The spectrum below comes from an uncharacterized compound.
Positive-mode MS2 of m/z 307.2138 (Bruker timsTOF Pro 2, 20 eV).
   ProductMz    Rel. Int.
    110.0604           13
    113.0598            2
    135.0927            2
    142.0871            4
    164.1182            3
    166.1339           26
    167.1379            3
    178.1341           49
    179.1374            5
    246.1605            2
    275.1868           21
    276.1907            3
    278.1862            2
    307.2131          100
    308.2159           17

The [M+H]+ assignment implies a neutral mass of 307.2138 - 1.0073 = 306.2065 Da.
My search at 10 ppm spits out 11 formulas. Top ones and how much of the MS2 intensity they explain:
C9H26N10S +0.9 ppm, 31%
C14H31N2O3P -2.3 ppm, 76%
C15H31ClN2O2 -2.9 ppm, 52%
C16H26N4O2 +3.1 ppm, 82%
C9H23FN10O +8.1 ppm, 84%
Tied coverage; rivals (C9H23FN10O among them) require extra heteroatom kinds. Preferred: C16H26N4O2, +3.1 ppm, RDBE 6.
My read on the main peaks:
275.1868 C15H23N4O+, loss of methanol (CH4O)
178.1341 C10H16N3+, loss of C6H11NO2
166.1339 C9H16N3+, loss of C7H11NO2
142.0871 C7H12NO2+, loss of C9H15N3
110.0604 C6H8NO+, loss of C10H19N3O
Product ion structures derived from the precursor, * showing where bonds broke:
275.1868 *CC1(C(=O)N2CCC(c3cc(C)n[nH]3)CC2)CCNC1
166.1339 *N1CCC(c2cc(C)n[nH]2)CC1
142.0871 *C(=O)C1(COC)CCNC1
The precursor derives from 1-[3-(methoxymethyl)pyrrolidine-3-carbonyl]-4-(3-methyl-1H-pyrazol-5-yl)piperidine (C16H26N4O2), SMILES COCC1(C(=O)N2CCC(c3cc(C)n[nH]3)CC2)CCNC1.
